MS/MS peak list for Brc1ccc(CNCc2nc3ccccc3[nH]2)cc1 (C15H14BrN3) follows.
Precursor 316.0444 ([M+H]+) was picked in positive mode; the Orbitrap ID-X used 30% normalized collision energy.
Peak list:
TALL [above 30% of base peak]: 131.0603 / 220.0997 / 119.0603 / 168.9648
MEDIUM [5-30%]: 316.0442 / 219.0919
